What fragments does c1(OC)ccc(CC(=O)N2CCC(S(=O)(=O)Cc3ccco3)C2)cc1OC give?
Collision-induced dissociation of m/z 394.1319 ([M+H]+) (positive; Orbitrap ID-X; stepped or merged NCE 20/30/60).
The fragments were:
**S above 30% of base peak** 81.0333,151.0752,394.1314
**M 5-30%** 53.0384,136.0426,216.0689,326.1055
**W below 5%** 150.0913,180.1019,231.1015,260.1280,261.1360,328.1539
